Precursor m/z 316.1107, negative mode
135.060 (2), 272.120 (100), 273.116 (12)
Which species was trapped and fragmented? [M-H]-
Best-fit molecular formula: C16H16FN3O3
Putative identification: 2-[(5-fluoro-2,3-dihydro-1H-inden-1-yl)formamido]-2-(1-methyl-1H-pyrazol-5-yl)acetic acid
Resolved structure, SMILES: Cn1nccc1C(NC(=O)C1CCc2cc(F)ccc21)C(=O)O
Which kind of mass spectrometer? Bruker timsTOF Pro 2
CE: 20 eV
CCS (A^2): 262.5
